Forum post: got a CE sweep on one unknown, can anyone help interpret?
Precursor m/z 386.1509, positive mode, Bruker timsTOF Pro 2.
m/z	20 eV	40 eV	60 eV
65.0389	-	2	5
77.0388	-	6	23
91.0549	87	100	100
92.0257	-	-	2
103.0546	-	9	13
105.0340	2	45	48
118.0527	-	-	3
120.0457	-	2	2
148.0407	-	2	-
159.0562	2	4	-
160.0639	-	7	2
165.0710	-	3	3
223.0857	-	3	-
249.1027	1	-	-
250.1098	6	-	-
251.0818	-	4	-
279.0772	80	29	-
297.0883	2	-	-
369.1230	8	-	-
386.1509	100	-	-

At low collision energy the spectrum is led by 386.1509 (C23H20N3O3+); at high energy, 91.0549 (C7H7+) takes over.
Q: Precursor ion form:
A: [M+H]+
Q: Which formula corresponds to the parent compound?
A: C23H19N3O3
Q: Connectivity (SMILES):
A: O=C(NCc1ccccc1)c1cccc(OCc2nnc(-c3ccccc3)o2)c1
